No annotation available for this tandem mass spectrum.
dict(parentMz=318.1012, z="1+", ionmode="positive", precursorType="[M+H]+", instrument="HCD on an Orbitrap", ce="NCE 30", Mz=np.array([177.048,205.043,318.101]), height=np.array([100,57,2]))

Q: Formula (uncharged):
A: C14H15N5O2S
Q: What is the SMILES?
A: Cc1noc(CNC(=O)CN(C)c2nc3ccccc3s2)n1
